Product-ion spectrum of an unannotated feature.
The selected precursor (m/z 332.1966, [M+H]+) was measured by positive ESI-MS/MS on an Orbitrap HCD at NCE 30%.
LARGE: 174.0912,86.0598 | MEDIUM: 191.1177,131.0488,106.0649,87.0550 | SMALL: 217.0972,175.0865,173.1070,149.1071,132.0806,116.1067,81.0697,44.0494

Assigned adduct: [M+H]+. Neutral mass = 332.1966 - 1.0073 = 331.1893 Da.
Note: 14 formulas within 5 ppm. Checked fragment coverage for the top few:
C18H25N3O3 -0.8 ppm, 100%
C9H27FN7O3P -1.1 ppm, 82%
C12H26N7O2P +2.3 ppm, 66%
C11H25N9OS -2.9 ppm, 66%
Final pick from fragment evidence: C18H25N3O3, at -0.8 ppm, RDBE 8.
Annotated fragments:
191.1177 C11H15N2O+, loss of C7H11NO2
175.0865 C10H11N2O+, loss of C8H15NO2
174.0912 C11H12NO+, loss of C7H14N2O2
131.0488 C9H7O+, loss of C9H19N3O2
106.0649 C7H8N+, loss of C11H18N2O3
87.0550 C3H7N2O+, loss of C15H19NO2
86.0598 C4H8NO+, loss of C14H18N2O2
Compound: O=C1CC(c2ccccc2)N(C(=O)NC2CCC(O)CC2)CCN1; Formula: C18H25N3O3
